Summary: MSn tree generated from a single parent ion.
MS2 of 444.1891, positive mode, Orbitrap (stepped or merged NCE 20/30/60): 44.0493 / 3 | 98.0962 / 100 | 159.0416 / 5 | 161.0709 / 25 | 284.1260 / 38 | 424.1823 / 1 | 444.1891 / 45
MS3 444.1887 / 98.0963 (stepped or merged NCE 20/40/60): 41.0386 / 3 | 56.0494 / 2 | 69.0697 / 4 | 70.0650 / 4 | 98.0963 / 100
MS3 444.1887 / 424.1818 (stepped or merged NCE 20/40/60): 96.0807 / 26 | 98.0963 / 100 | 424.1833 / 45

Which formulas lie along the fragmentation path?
C24H25F3N3O2+, minus C18H13F3N2O2 gives C6H12N+
C24H25F3N3O2+, minus FH gives C24H24F2N3O2+
adduct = [M+H]+
formula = C24H24F3N3O2
smiles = Cc1nc2ccccc2c(=O)n1CC1CCN(C(=O)Cc2cccc(C(F)(F)F)c2)CC1
